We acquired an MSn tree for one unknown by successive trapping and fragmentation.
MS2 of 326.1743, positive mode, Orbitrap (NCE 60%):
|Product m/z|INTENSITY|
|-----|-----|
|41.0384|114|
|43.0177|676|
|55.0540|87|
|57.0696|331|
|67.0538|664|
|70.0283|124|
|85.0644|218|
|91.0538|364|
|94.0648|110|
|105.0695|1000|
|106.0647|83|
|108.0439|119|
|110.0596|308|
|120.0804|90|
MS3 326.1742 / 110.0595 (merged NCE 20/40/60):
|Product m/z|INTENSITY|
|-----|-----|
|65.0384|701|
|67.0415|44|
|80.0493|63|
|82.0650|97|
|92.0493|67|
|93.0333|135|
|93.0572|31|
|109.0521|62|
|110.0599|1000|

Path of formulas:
C20H24NO3+, minus C14H16O2 gives C6H8NO+
{"adduct": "[M+H]+", "formula": "C20H23NO3", "smiles": "O(CC1CCCO1)c1ccc(NC(=O)CCc2ccccc2)cc1", "name": "N-[4-(oxolan-2-ylmethoxy)phenyl]-3-phenylpropanamide"}
